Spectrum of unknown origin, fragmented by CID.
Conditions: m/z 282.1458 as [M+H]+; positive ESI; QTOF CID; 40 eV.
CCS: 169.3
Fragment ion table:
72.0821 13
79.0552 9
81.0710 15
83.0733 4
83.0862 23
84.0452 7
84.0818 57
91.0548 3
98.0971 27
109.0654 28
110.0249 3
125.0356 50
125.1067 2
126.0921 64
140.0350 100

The [M+H]+ assignment implies a neutral mass of 282.1458 - 1.0073 = 281.1385 Da.
Neutral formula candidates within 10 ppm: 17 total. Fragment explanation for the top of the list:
C13H19N3O4 +3.4 ppm, 100%
C11H21F2N3OS +4.2 ppm, 86%
C11H16FN7O -5.4 ppm, 75%
C8H20ClN7O2 +6.5 ppm, 77%
The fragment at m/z 125.0356 argues against C11H21F2N3OS, since only C13H19N3O4 gives a fit, namely C5H5N2O2+.
Looks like C13H19N3O4 is the answer: fragments fit, +3.4 ppm, RDBE 6.
Sub-formulas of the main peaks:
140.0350 C6H6NO3+, loss of C7H14N2O
126.0921 C7H12NO+, loss of C6H8N2O3
125.0356 C5H5N2O2+, loss of C8H15NO2
109.0654 C7H9O+, loss of C6H11N3O3
98.0971 C6H12N+, loss of C7H8N2O4
84.0818 C5H10N+, loss of C8H10N2O4; tetrahydropyridinium (piperidine type)
83.0862 C6H11+, loss of C7H9N3O4
Explained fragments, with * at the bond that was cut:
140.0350 *C(=O)c1coc(COC)n1
126.0921 *C1CCC(=O)NC1(C)C
125.0356 *Cc1nc(C(=O)N*)co1
Note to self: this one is COCc1nc(C(=O)NC2CCC(=O)NC2(C)C)co1, C13H19N3O4.
